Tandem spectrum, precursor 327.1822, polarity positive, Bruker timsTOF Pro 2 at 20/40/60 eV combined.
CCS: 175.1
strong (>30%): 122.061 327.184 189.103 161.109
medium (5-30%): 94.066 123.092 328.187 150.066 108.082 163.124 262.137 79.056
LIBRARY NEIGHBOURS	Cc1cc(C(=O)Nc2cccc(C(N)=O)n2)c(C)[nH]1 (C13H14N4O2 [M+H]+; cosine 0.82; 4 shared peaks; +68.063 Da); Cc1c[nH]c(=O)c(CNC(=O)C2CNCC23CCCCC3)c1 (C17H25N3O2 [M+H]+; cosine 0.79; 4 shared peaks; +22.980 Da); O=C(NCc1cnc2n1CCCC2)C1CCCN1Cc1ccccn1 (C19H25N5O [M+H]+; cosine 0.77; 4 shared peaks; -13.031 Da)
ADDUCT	[M+NH4]+
NEUTRAL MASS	309.1477
CANDIDATE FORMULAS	C18H19N3O2 (+2.1 ppm), C12H21F2N3O4 (-5.3 ppm), C11H24FN5S2 (+8.6 ppm); 26 CHNOPSFCl formulas within 10 ppm
FORMULA	C18H19N3O2
GROUPS	amide, tertiary amine, nitrile, benzene ring, piperazine, furan
SMILES	Cc1cc(C#N)ccc1C(=O)N1CCN(Cc2ccco2)CC1
